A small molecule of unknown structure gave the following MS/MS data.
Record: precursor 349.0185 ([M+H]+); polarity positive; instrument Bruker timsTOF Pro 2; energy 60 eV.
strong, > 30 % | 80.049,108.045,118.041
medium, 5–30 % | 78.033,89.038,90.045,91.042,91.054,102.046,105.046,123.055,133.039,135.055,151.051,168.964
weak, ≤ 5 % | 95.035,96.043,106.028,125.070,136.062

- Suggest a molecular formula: C15H13BrN2O3
- Structure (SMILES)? O=C(NCc1ccc(O)nc1)C1Cc2cc(Br)ccc2O1
